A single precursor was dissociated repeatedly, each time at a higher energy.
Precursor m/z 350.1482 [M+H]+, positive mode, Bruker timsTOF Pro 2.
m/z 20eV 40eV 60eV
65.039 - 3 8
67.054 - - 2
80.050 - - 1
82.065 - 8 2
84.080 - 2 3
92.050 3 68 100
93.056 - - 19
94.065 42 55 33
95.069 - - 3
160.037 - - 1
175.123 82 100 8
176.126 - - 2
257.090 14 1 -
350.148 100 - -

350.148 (C18H19F3N3O+) rules the low-energy spectrum, and 92.050 (C6H6N+) rules the high-energy one.
- Write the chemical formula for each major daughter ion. 257.090 C12H12F3N2O+; 175.123 C11H15N2+; 94.065 C6H8N+; 92.050 C6H6N+
- Top-ranked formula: C18H18F3N3O
- Tentative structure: O=C(Nc1cc(F)c(F)cc1F)C1CCCCN1Cc1cccnc1
